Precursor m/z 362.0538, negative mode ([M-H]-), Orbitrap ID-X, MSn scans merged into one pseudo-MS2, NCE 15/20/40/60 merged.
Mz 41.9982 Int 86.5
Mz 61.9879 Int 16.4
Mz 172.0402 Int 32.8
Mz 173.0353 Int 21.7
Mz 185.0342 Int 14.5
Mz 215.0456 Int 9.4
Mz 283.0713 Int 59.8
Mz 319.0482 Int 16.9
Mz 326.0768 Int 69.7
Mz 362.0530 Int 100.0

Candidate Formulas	C10H15ClN7O4P (-0.2 ppm), C19H19Cl2NS (-1.2 ppm), C13H5F4N9 (+1.9 ppm), C16H14ClN3O5 (-3.1 ppm), C15H20ClFNO2PS (-3.9 ppm); 57 CHNOPSFCl formulas within 5 ppm
Formula	C16H14ClN3O5
Fragments	326.0768 C16H12N3O5-; 283.0713 C15H11N2O4-; 41.9982 CNO-
Groups	amide, imide, benzene ring
Smiles	O=C(CCl)NCc1cccc2c1C(=O)N(C1CCC(=O)NC1=O)C2=O
Name	TNF-alpha-IN-1
